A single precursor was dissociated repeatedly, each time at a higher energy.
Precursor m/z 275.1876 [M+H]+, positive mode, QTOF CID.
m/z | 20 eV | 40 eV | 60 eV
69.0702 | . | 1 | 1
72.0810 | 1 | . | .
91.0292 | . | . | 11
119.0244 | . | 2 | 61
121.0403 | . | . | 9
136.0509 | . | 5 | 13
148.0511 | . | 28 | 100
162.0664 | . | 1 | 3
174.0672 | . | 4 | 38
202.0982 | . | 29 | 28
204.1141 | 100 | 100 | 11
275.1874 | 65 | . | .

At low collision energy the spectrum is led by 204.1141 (C11H14N3O+); at high energy, 148.0511 (C7H6N3O+) takes over.
Formula: C15H22N4O
Smiles: O=C(Nc1ccc(N2CCCCC2)nc1)N1CCCC1
